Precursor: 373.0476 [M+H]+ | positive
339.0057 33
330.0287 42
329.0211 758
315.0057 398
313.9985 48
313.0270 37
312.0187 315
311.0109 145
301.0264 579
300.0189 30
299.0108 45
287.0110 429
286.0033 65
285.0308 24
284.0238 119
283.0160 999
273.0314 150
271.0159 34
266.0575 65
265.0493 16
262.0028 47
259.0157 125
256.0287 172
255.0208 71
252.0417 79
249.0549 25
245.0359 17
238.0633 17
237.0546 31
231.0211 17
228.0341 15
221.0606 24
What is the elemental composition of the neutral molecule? C19H13ClO6
Compute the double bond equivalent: 13
Natural-product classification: Polyketides > Xanthones > Methyl xanthones
Translate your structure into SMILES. COc1c(Cl)ccc2oc3cc4c(c(OC)c3c(=O)c12)C1C=COC1O4
Name: Austocystin A
Taxonomic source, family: Trichocomaceae
Which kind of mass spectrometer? Orbitrap ID-X
Collision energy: NCE 60
